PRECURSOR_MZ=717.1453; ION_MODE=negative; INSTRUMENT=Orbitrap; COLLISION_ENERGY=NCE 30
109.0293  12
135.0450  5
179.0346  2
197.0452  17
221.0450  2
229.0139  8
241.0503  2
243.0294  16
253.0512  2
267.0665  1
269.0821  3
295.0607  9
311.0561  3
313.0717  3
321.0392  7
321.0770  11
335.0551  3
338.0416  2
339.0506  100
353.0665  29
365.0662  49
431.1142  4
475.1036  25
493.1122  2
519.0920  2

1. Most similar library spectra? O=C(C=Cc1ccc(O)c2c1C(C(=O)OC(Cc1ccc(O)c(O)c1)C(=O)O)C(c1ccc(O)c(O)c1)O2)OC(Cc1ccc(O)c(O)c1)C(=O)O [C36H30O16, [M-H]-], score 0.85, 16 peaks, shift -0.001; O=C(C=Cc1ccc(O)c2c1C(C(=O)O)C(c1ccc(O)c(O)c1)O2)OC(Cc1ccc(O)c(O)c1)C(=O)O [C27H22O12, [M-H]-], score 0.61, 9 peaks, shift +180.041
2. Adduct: [M-H]-
3. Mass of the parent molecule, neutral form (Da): 718.1534
4. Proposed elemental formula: C36H30O16
5. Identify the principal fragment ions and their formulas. 365.0662 C20H13O7-, 353.0665 C19H13O7-, 339.0506 C18H11O7-
6. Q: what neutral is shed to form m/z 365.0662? C16H16O9
7. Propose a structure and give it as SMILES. O=C(OC(Cc1ccc(O)c(O)c1)C(=O)O)C1=Cc2cc(O)c(O)cc2C(c2ccc(O)c(O)c2)C1C(=O)OC(Cc1ccc(O)c(O)c1)C(=O)O
8. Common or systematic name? Rabdosiin
9. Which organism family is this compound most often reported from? Boraginaceae
